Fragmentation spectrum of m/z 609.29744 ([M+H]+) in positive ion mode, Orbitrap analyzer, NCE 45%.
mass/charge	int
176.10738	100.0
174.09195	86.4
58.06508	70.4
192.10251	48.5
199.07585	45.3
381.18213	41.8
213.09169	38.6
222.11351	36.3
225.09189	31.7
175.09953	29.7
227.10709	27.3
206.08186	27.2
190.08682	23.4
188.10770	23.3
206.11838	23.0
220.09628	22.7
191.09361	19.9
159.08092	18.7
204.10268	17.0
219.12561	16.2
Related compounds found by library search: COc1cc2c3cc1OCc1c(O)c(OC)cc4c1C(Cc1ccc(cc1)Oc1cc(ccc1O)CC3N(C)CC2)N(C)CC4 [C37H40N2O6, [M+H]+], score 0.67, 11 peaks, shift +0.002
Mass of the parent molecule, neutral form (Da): 608.2886
Formula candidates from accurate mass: C31H45ClF4O5 (+1.6 ppm), C23H44ClF3N6O7 (-1.7 ppm), C22H45FN4O14 (-2.4 ppm), C37H40N2O6 (+2.5 ppm), C34H44N2O6S (-3.0 ppm); 257 CHNOPSFCl formulas within 5 ppm
Empirical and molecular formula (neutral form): C37H40N2O6
Which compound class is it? Lignans, neolignans and related compounds
Identity: Berbamine
In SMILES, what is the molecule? c1(OC)cc2c3cc1Oc1c(OC)c(OC)cc4c1C(Cc1ccc(O)c(c1)Oc1ccc(cc1)CC3N(C)CC2)N(C)CC4
Best-known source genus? Berberis
